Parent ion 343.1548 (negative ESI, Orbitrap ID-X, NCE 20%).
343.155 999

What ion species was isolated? [M-H]-
What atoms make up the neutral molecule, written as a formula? C20H24O5
Unsaturation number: 9
